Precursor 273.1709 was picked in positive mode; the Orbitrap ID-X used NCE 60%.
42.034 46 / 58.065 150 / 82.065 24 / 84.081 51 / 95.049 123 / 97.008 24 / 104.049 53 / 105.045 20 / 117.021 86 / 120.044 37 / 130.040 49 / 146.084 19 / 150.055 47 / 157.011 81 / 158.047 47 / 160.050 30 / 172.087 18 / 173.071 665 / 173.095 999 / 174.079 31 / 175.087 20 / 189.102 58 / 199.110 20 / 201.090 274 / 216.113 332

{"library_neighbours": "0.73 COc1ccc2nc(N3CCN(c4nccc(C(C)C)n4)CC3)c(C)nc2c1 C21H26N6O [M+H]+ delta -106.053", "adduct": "[M+H]+", "formula": "C15H20N4O", "smiles": "COc1ccc2nc(N3CCN(C)CC3)c(C)nc2c1"}
